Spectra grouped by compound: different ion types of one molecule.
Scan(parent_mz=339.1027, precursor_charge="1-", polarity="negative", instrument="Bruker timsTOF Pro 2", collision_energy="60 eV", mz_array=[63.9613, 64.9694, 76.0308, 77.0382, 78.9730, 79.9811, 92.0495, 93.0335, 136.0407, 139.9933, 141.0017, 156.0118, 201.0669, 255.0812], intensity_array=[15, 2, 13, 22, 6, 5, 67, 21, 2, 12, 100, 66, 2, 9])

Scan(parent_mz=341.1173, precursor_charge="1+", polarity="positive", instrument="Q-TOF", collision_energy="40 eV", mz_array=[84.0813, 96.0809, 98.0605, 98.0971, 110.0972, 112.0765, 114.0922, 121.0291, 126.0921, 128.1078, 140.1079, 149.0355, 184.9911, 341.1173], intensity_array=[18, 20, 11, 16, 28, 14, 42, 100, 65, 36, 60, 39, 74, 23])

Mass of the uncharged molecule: 340.1100 from 339.1027 as [M-H]-, 340.1100 from 341.1173 as [M+H]+.
Formula	C15H20N2O5S
Fragments	from the [M+H]+ precursor, 184.9911 C7H5O4S+, 140.1079 C8H14NO+, 126.0921 C7H12NO+, 121.0291 C7H5O2+, 114.0922 C6H12NO+
Smiles	C1CC1N1CCOC(CNS(=O)(=O)c2ccc(C(=O)O)cc2)C1
